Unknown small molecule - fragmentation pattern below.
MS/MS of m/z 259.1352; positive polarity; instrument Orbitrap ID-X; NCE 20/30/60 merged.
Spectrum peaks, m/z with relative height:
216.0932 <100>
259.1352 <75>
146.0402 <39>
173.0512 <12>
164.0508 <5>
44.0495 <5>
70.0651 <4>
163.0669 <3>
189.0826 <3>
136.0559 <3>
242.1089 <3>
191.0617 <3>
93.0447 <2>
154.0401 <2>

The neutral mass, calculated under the [M+H]+ assumption, is 259.1352 - 1.0073 = 258.1279 Da.
5 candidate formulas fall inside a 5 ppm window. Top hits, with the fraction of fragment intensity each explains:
C10H20F2O5 +0.2 ppm, 0%
C14H15FN4 -0.6 ppm, 96%
C6H19FN6O2S +1.9 ppm, 85%
C13H22O3S -4.0 ppm, 26%
Looks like C14H15FN4 is the answer: fragments fit, -0.6 ppm, RDBE 9.
Sub-formulas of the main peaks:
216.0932 C12H11FN3+, loss of C2H5N
173.0512 C10H6FN2+, loss of C4H10N2
70.0651 C4H8N+, loss of C10H8FN3
44.0495 C2H6N+, loss of C12H10FN3
Solution: 2-(4-fluorophenyl)-6-(piperazin-1-yl)pyrazine (C14H15FN4), SMILES Fc1ccc(-c2cncc(N3CCNCC3)n2)cc1.
